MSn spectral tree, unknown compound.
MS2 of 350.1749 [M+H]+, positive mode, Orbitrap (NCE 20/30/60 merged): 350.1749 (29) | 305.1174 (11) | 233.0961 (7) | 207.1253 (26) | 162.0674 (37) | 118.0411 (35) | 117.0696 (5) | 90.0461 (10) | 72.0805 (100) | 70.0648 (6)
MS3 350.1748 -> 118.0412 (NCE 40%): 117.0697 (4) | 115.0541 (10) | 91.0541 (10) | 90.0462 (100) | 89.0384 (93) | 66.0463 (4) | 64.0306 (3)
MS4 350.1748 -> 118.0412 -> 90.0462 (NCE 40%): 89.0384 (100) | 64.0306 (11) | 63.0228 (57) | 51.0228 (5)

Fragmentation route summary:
C22H24NO3+ -(C14H18NO2)-> C8H6O+ -(CO)-> C7H6+
{"formula": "C22H23NO3", "smiles": "CN(C)CCOC(=O)c1ccc(COc2cccc3ccccc23)cc1"}
